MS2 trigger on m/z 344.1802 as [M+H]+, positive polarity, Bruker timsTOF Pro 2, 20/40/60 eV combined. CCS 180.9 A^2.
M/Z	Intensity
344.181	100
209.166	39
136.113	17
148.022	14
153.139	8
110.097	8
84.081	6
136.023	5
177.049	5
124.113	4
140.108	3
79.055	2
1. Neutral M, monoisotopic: 343.1718
2. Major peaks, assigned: 209.166 C12H21N2O+, 153.139 C9H17N2+, 148.022 C8H6NS+, 136.113 C9H14N+, 110.097 C7H12N+
3. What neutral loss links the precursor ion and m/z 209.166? C7H5NS
4. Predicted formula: C19H25N3OS
5. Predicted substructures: amide, tertiary amine, benzene ring, pyrrolidine, thiazole
6. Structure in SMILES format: CCC(=O)N1CCCC1C1CCCN1Cc1nc2ccccc2s1
